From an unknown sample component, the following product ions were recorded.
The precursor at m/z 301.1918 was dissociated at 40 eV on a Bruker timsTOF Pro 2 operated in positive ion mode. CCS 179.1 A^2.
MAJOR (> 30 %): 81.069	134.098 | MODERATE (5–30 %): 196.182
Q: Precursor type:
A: [M+H-CH3OH]+
Q: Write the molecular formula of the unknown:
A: C19H28N2O3
Q: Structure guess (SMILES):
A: COC(C)(CNC(=O)N1CCOCC2(CCC2)C1)c1ccccc1
Q: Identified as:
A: N-(2-methoxy-2-phenylpropyl)-6-oxa-9-azaspiro[3.6]decane-9-carboxamide
